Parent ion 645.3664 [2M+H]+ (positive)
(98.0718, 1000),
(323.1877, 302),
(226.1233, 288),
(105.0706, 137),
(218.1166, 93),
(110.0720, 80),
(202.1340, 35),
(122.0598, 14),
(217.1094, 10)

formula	C19H22N4O
rdbe	11
smiles	Cc1cccc(COc2cccc(NCc3nnc(C)n3C)c2)c1
instrument	Bruker timsTOF Pro 2
collision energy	60 eV
ccs	245.5
